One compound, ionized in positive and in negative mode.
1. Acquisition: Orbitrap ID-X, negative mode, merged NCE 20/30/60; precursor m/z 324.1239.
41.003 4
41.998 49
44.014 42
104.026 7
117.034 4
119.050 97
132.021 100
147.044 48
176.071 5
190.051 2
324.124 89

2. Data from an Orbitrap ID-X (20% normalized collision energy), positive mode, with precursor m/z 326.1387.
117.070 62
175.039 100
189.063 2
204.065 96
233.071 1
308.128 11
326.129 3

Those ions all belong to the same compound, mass 325.1312 from 324.1239 as [M-H]-, 325.1314 from 326.1387 as [M+H]+.
Q: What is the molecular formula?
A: C19H19NO4
Q: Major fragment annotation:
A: from the [M+H]+ precursor, 308.128 C19H18NO3+; 204.065 C11H10NO3+; 175.039 C10H7O3+; 117.070 C9H9+
Q: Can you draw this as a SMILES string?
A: COc1cccc2cc(C(=O)NCCC(O)c3ccccc3)oc12
